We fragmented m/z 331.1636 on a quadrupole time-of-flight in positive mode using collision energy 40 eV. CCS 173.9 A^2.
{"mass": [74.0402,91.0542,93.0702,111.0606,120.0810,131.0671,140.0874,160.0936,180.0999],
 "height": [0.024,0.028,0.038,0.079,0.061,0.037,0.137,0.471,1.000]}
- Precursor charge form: [M+H]+
- Neutral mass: 330.1555
- Empirical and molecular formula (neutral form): C16H21F3N2O2
- Composition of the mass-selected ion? C16H22F3N2O2+
- Which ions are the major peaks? 180.0999 C8H13F3N+; 160.0936 C8H12F2N+; 140.0874 C8H11FN+; 120.0810 C8H10N+; 111.0606 C7H8F+
- 2D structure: COc1cccc(NC(=O)CN2CCC(C(F)(F)F)C2(C)C)c1
- Exam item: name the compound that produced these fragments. 2-[2,2-dimethyl-3-(trifluoromethyl)pyrrolidin-1-yl]-N-(3-methoxyphenyl)acetamide
